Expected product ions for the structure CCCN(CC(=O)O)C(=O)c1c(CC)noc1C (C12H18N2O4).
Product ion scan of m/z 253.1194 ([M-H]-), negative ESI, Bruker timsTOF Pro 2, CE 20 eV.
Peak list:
faint at m/z 148.0637 182.1185.
moderate at m/z 108.0448 [C6H6NO-] 109.0524 110.0608 [C6H8NO-] 126.0921 136.0400 [C7H6NO2-] 138.0916 151.0639 [C8H9NO2-] 154.0876 165.0669 [C8H9N2O2-] 166.0744 [C8H10N2O2-] 167.0818 [C8H11N2O2-] 167.1187 [C9H15N2O-] 180.0901 [C9H12N2O2-] 191.1186 [C11H15N2O-] 194.1062 [C10H14N2O2-] 253.1181 [C12H17N2O4-].
intense at m/z 209.1299 [C11H17N2O2-].
